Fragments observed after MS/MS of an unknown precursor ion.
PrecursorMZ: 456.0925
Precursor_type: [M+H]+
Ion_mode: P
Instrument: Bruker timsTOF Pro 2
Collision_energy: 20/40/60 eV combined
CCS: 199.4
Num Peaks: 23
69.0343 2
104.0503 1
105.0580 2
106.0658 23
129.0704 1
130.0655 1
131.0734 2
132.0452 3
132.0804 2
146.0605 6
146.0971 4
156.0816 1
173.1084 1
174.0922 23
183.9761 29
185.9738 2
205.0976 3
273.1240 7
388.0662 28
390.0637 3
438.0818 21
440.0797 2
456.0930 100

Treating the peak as [M+H]+ leaves a neutral of 456.0925 - 1.0073 = 455.0852 Da.
Allowing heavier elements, C22H22BrN3O3 fits at +1.7 ppm (RDBE 13).
Fragment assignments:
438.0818 C22H21BrN3O2+, loss of water (H2O)
388.0662 C18H19BrN3O2+, loss of C4H4O
273.1240 C15H17N2O3+, loss of C7H6BrN
183.9761 C7H7BrN+, loss of C15H16N2O3
174.0922 C11H12NO+, loss of C11H11BrN2O2
146.0605 C9H8NO+, loss of C13H15BrN2O2
106.0658 C7H8N+, loss of C15H15BrN2O3
Rough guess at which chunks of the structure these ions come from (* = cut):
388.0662 *Nc1cccc(CNC(=O)C2CC(=O)N(c3ccc(Br)cc3)C2)c1
273.1240 *C(=O)CC(*)C(=O)NCc1cccc(NC(=O)C2CC2)c1
183.9761 *CN(*)c1ccc(Br)cc1
174.0922 *Cc1cccc(NC(=O)C2CC2)c1
Result: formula C22H22BrN3O3, SMILES c1cc(CNC(=O)C2CC(=O)N(c3ccc(Br)cc3)C2)cc(NC(=O)C2CC2)c1
